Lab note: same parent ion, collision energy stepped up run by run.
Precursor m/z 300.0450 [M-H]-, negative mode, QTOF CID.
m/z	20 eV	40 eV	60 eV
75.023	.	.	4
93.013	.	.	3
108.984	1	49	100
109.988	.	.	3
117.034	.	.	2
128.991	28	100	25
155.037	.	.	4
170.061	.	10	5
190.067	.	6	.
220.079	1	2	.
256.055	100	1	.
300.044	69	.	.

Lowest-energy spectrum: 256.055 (C12H12ClFNO2-) on top. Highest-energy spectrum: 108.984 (C6H2Cl-) on top.
Q: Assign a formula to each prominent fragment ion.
256.055 C12H12ClFNO2-; 128.991 C6H3ClF-; 108.984 C6H2Cl-
Suggest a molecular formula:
C13H13ClFNO4
Propose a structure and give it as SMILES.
O=C(NC1(C(=O)O)CCOCC1)c1ccc(Cl)c(F)c1
